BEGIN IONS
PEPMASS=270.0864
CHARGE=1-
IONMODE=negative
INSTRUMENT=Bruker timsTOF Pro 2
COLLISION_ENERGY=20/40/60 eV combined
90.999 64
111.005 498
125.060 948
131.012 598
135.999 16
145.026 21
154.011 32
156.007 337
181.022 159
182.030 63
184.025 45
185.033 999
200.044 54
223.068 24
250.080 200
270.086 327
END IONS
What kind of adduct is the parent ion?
[M-H]-
Provide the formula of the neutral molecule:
C12H12F3N3O
Any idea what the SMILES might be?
CC(C)c1nnc(NCc2cc(F)c(F)c(F)c2)o1
